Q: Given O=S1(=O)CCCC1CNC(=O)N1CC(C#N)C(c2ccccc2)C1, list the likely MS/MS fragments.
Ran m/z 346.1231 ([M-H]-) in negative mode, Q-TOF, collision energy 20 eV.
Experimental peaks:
tall (>30%): 142.067 [C10H8N-],171.092 [C11H11N2-],203.050 [C7H11N2O3S-]
medium (5-30%): 174.023 [C6H8NO3S-]
short (<5%): 63.963 [O2S-],134.028 [C4H8NO2S-],346.121 [C17H20N3O3S-]
